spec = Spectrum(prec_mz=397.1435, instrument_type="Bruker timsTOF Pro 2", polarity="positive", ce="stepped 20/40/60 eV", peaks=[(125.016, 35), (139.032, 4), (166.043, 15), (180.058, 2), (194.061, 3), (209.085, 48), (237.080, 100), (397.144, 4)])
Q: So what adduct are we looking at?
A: [M+H]+
Q: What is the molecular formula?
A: C21H21ClN4O2
Q: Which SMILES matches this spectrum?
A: O=C1CN(CCc2nc3ccccc3c(=O)[nH]2)CCN1Cc1ccc(Cl)cc1
